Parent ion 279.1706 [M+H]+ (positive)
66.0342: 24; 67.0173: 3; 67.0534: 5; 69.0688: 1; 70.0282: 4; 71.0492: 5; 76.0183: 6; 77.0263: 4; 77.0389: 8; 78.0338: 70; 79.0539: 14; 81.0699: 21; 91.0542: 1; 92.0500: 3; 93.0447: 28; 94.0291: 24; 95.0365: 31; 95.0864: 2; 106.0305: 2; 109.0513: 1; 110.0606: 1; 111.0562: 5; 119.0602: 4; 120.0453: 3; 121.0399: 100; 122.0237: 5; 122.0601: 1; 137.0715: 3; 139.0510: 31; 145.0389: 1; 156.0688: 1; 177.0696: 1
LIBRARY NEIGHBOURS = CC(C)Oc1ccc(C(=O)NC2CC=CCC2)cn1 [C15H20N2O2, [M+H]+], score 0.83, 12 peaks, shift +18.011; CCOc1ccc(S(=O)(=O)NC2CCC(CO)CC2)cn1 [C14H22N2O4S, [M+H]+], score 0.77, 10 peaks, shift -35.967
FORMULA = C15H22N2O3
SMILES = CC(C)CC1OCCCC1NC(=O)c1cc[nH]c(=O)c1
INSTRUMENT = Bruker timsTOF Pro 2
COLLISION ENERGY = 60 eV
CCS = 178.5
